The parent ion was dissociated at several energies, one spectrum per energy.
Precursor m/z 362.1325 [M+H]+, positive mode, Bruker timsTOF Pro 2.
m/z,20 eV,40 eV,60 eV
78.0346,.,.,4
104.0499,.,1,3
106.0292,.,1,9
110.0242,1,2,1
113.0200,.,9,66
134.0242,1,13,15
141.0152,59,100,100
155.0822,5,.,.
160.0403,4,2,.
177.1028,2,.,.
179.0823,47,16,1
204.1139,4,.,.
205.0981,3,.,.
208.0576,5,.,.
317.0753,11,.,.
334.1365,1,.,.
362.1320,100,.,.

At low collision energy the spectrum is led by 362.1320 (C18H18F2N3O3+); at high energy, 141.0152 (C7H3F2O+) takes over.
formula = C18H17F2N3O3
smiles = CN(C)C(=O)c1ncoc1C1C2CC1N(C(=O)c1cc(F)ccc1F)C2
